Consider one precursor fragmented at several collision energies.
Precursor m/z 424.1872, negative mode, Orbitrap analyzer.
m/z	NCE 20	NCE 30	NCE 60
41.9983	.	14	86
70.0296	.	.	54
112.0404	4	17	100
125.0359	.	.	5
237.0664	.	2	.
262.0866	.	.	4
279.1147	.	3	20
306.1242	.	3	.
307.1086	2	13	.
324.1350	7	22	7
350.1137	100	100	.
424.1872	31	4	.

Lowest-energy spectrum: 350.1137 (C19H16N3O4-) on top. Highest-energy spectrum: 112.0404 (C5H6NO2-) on top.
{"adduct": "[M-H]-", "formula": "C23H27N3O5", "smiles": "CC(C)(C)OC(=O)NCCCC#Cc1cccc2c1CN(C1CCC(=O)NC1=O)C2=O"}
